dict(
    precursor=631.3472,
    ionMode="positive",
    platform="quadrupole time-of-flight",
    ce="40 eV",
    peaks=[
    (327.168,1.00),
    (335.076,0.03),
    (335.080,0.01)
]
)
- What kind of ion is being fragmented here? [2M+Na]+
- Neutral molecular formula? C17H24N2O3
